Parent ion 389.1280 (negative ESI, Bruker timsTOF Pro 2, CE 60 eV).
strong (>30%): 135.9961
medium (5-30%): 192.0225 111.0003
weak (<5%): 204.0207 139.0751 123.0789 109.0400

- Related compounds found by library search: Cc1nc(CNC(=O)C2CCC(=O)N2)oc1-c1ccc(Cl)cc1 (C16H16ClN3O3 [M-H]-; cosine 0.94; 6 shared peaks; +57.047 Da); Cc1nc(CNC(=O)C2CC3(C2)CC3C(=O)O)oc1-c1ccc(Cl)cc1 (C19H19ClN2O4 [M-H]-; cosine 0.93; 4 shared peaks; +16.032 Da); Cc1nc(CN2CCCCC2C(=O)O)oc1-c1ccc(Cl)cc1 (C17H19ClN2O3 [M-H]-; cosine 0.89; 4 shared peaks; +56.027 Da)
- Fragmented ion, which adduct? [M-H]-
- Determine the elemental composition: C20H23ClN2O4
- What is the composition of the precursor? C20H22ClN2O4-
- Hydrogen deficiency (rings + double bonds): 10
- What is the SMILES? Cc1nc(CNC(=O)CC2CCC(C(=O)O)CC2)oc1-c1ccc(Cl)cc1
